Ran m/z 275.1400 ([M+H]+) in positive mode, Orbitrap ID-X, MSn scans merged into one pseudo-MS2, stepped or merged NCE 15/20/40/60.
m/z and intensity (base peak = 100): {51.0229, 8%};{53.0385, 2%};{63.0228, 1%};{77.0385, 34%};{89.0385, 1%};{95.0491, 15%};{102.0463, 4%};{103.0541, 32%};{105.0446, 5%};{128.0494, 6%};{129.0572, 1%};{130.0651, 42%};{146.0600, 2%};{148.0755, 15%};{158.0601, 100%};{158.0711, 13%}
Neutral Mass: 274.1317
Precursor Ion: C15H19N2O3+
Fragments: 158.0601 C10H8NO+; 130.0651 C9H8N+; 128.0494 C9H6N+; 77.0385 C6H5+; 51.0229 C4H3+
Diagnostic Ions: 77.0385 = phenyl
Formula: C15H18N2O3
Rdbe: 8
Smiles: C(=O)(O)C(NC(=O)c1ccc2c(ccn2C)c1)C(C)C
